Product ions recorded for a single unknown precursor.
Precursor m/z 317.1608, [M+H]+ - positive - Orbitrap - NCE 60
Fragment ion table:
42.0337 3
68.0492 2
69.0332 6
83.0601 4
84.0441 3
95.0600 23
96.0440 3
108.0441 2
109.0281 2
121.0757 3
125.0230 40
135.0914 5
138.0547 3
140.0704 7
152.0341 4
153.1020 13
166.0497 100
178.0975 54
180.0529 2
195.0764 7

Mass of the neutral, [M+H]+ basis: 317.1608 - 1.0073 = 316.1535 Da
Mass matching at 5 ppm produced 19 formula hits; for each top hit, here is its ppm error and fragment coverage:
C16H20N4O3 -0.1 ppm, 100%
C11H21ClN8O +2.7 ppm, 100%
C13H21FN4O4 -3.7 ppm, 100%
Tie-break: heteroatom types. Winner C16H20N4O3 (-0.1 ppm, RDBE 9); runner-up C11H21ClN8O needs more element kinds.
Product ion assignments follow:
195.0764 C9H11N2O3+, loss of C7H10N2
178.0975 C9H12N3O+, loss of C7H9NO2
166.0497 C8H8NO3+, loss of C8H13N3
153.1020 C8H13N2O+, loss of C8H8N2O2
95.0600 C5H7N2+, loss of C11H14N2O3
Annotation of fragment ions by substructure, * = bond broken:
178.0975 *C(=O)N1CC(Cn2cc(C)cn2)C1
166.0497 *C(=O)c1cn(C)c(=O)cc1OC
95.0600 *Cn1cc(C)cn1
Answer: 4-methoxy-1-methyl-5-{3-[(4-methyl-1H-pyrazol-1-yl)methyl]azetidine-1-carbonyl}-1,2-dihydropyridin-2-one; C16H20N4O3; COc1cc(=O)n(C)cc1C(=O)N1CC(Cn2cc(C)cn2)C1
